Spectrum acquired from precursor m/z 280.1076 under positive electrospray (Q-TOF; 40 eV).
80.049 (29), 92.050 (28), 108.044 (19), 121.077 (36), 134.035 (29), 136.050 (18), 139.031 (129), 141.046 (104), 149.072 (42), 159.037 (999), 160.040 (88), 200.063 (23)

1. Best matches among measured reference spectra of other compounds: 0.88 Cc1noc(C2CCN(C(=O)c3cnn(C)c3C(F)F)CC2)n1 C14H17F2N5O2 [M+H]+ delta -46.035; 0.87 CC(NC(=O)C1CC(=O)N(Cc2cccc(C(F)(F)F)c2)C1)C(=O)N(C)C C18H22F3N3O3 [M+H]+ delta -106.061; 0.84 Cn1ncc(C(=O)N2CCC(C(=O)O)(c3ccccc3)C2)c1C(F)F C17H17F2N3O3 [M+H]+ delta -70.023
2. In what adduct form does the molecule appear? [M+H]+
3. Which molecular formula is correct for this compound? C11H13F4N3O
4. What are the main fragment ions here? 159.037 C6H5F2N2O+; 149.072 C8H9N2O+; 141.046 C6H6FN2O+; 139.031 C6H4FN2O+
5. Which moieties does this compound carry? amide; pyrazole
6. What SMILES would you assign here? Cn1ncc(C(=O)N(CC(F)F)C2CC2)c1C(F)F
